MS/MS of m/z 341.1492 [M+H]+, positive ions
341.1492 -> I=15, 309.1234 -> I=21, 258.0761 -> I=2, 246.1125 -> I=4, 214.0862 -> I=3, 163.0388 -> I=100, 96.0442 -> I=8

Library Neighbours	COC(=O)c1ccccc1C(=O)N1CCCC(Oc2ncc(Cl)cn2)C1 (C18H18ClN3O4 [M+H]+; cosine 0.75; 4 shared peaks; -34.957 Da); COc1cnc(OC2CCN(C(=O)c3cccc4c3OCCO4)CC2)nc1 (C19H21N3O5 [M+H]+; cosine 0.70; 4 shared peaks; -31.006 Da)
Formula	C19H20N2O4
Smiles	COC(=O)c1ccccc1C(=O)N1CCC(Oc2cccnc2)CC1
Instrument	Orbitrap ID-X
Collision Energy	NCE 20%
